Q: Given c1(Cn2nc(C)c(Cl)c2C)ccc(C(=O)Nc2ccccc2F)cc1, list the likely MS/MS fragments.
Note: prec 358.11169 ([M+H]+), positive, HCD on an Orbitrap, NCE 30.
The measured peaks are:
strong (>30%): 228.08191 [C14H11FNO+]
medium (5-30%): 118.04113 200.08692 [C13H11FN+]
weak (<5%): 358.11131 [C19H18ClFN3O+]
